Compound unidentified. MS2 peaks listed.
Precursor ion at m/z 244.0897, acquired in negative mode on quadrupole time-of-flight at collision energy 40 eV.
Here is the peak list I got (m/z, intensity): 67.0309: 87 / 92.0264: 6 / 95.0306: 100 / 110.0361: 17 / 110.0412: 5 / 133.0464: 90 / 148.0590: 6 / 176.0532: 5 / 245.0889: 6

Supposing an [M-H]- ion, M works out to 244.0897 + 1.0073 = 245.0970 Da.
Formula: C13H12FN3O, +2.2 ppm, RDBE 9 (one of 14 candidates at 10 ppm).
Fragment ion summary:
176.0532 C10H7FNO-, loss of C3H4N2
148.0590 C9H7FN-, loss of C4H4N2O
133.0464 C9H6F-, loss of C4H5N3O
110.0361 C4H4N3O-, loss of C9H7F
95.0306 C6H4F-, loss of C7H7N3O
Rough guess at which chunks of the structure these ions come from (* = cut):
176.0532 *C(=O)NC1CCc2cc(F)ccc21
148.0590 *NC1CCc2cc(F)ccc21
133.0464 *C1CCc2cc(F)ccc21
110.0361 *NC(=O)c1cc[nH]n1
So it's [nH]1ccc(C(=O)NC2CCc3cc(F)ccc32)n1, which fits C13H12FN3O.
